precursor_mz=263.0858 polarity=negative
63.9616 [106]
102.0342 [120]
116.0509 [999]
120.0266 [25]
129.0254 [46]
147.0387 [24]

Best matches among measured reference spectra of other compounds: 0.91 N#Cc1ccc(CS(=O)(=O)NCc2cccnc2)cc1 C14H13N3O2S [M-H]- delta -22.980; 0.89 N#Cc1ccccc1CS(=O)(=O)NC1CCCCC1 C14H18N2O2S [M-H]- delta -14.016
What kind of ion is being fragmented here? [M-H]-
Candidate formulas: C13H16N2O2S (-0.7 ppm), C8H17ClN6S (+2.6 ppm), C10H14F2N2O4 (+3.5 ppm), C10H15ClF2N4 (-8.5 ppm), C11H15F3N2S (+8.6 ppm); 24 CHNOPSFCl formulas within 10 ppm
Neutral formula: C13H16N2O2S
What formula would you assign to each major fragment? 129.0254 C5H7NOS-, 116.0509 C8H6N-, 63.9616 O2S-
Identify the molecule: 1-(4-cyanophenyl)-N-cyclopentylmethanesulfonamide
Report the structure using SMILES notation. N#Cc1ccc(CS(=O)(=O)NC2CCCC2)cc1
Which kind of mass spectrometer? Bruker timsTOF Pro 2
Energy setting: 40 eV
CCS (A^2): 160.9
